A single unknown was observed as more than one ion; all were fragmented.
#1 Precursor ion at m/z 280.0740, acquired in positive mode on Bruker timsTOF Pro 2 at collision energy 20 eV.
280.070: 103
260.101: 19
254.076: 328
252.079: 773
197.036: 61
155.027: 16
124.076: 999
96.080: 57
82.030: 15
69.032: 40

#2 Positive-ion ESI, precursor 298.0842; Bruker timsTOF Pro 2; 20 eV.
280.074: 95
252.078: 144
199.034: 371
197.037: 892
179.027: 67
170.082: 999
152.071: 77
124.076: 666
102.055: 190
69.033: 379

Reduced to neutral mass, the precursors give 297.0773 from 280.0740 as [M+H-H2O]+, 297.0769 from 298.0842 as [M+H]+.
Predicted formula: C14H16ClNO4. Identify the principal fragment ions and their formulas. from the [M+H-H2O]+ precursor, 252.079 C13H15ClNO2+; 197.036 C10H10ClO2+; 124.076 C7H10NO+; 96.080 C6H10N+; 69.032 C4H5O+. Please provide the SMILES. O=C(CCCOc1ccccc1Cl)NC1(C(=O)O)CC1.
